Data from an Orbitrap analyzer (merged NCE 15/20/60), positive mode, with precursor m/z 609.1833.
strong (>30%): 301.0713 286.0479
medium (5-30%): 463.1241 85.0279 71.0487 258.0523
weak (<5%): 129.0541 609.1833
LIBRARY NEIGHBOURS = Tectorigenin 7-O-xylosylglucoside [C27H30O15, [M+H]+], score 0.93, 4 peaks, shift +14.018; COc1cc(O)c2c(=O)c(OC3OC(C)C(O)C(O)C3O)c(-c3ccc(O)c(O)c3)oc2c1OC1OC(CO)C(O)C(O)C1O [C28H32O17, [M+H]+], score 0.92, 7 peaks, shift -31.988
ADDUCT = [M+H]+
FORMULA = C28H32O15
NEUTRAL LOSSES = C6H10O4 (an anhydro-deoxyhexose) to 463.1241
RDBE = 13
NP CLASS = Shikimates and Phenylpropanoids; Flavonoids
GROUPS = phenol; alcohol; methoxy; glycoside; benzene ring
SMILES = COc1ccc(-c2cc(=O)c3c(O)cc(OC4OC(COC5OC(C)C(O)C(O)C5O)C(O)C(O)C4O)cc3o2)cc1O
NAME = diosmin
REPORTED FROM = Citrus reticulata, Citrus deliciosa, Pratia nummularia, Mentha x piperita and 17 more
